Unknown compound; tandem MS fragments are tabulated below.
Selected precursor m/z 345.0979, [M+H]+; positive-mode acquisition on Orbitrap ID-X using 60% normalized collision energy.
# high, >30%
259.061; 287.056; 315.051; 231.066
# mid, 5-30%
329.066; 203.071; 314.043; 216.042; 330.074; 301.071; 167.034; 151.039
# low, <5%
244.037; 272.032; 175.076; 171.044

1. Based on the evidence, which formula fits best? C18H16O7
2. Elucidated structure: COc1cc(O)c2c(=O)c(OC)c(-c3ccc(O)c(OC)c3)oc2c1
3. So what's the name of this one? Pachypodol
4. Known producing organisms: Pogostemon cablin, Physalis coztomatl, Melicope viticina and others
